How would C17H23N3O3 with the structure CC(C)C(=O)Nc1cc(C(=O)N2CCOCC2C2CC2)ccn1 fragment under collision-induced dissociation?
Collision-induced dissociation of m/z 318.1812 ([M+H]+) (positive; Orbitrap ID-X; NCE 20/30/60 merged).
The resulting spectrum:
S, 30-100% | 121.065 [C8H9O+]	164.082 [C8H10N3O+]	191.081 [C10H11N2O2+]	234.124 [C12H16N3O2+]	318.181 [C17H24N3O3+]
M, 5-30% | 43.054 [C3H7+]	91.054 [C7H7+]	95.060 [C5H7N2+]	136.087 [C7H10N3+]	209.092	216.113 [C12H14N3O+]	248.139 [C13H18N3O2+]
